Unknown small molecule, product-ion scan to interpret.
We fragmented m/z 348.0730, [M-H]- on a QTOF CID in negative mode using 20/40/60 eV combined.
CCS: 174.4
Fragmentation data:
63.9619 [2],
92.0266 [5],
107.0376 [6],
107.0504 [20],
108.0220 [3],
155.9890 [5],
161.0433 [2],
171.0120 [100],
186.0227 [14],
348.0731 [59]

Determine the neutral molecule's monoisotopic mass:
349.0796
Annotated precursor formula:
C14H16F2NO5S-
Assign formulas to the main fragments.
186.0227 C7H8NO3S-, 171.0120 C7H7O3S-, 107.0504 C7H7O-
Which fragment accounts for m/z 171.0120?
C7H7O3S-
Neutral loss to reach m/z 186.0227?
C7H8F2O2
Formula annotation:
C14H17F2NO5S
Degree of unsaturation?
6
Groups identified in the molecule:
carboxylic acid; methoxy; sulfonamide; benzene ring
Write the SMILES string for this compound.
COc1ccc(S(=O)(=O)NC2(C(=O)O)CCC(F)(F)CC2)cc1
Give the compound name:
4,4-difluoro-1-(4-methoxybenzenesulfonamido)cyclohexane-1-carboxylic acid
